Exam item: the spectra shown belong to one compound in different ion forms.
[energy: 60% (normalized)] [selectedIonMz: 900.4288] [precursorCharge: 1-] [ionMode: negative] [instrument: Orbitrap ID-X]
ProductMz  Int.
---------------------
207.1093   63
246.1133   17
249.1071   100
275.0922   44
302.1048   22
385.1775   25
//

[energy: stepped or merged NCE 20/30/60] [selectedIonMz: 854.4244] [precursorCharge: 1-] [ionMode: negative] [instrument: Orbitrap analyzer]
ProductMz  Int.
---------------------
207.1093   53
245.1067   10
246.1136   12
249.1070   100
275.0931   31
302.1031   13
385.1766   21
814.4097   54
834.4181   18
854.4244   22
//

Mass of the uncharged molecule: 855.4306 from 900.4288 as [M+HCOO]-, 855.4317 from 854.4244 as [M-H]-.
Question: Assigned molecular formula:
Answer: C46H52BF2N11O3
Question: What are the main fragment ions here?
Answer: from the [M-H]- precursor, 834.4181 C46H50BFN11O3-, 814.4097 C46H49BN11O3-, 245.1067 C13H12BF2N2-
Question: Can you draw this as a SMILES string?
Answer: Cc1cc(C)n2c1C=C1C=CC(CCC(=O)NCCN3CCN(CC=CC(=O)N4CCCC(n5nc(-c6ccc(Oc7ccccc7)cc6)c6c(N)ncnc65)C4)CC3)=[N+]1[B-]2(F)F
